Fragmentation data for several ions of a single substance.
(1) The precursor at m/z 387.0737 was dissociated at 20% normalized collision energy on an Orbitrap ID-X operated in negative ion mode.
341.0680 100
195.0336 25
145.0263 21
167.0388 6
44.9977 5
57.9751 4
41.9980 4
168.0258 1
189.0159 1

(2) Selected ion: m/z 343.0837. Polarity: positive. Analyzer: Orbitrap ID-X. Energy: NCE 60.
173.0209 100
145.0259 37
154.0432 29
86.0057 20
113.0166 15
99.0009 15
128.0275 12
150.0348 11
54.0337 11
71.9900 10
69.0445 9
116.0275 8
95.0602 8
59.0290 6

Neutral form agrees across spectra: 342.0755 from 387.0737 as [M+HCOO]-; 342.0764 from 343.0837 as [M+H]+.
{"formula": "C14H13F3N4OS", "fragments": "from the [M+H]+ precursor, 173.0209 C8H4F3O+; 154.0432 C6H8N3S+; 145.0259 C7H4F3+; 113.0166 C4H5N2S+; 99.0009 C3H3N2S+", "smiles": "n1nc(N2CC(NC(=O)c3ccccc3C(F)(F)F)C2)sc1C"}
